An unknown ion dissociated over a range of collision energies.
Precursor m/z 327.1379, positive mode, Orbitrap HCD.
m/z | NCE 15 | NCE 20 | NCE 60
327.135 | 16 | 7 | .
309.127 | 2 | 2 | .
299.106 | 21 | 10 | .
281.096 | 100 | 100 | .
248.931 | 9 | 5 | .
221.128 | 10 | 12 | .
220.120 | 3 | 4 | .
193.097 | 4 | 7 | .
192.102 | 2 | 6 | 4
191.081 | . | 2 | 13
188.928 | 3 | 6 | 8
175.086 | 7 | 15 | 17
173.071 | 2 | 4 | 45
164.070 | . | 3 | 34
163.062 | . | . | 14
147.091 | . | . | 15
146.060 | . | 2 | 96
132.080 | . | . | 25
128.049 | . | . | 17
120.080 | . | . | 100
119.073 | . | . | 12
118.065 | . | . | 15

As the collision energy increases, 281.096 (C13H17N2O3S+) gives way to 120.080 (C8H10N+) as the dominant ion.
Identify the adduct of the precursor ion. [M+H]+. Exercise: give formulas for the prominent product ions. 299.106 C13H19N2O4S+; 281.096 C13H17N2O3S+; 221.128 C12H17N2O2+; 191.081 C10H11N2O2+; 175.086 C10H11N2O+; 173.071 C10H9N2O+; 164.070 C9H10NO2+; 163.062 C9H9NO2+. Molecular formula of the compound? C15H22N2O4S. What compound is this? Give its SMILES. O=S(=O)(CCC)N1CCc2ccc(NC(=O)OCC)cc2C1.
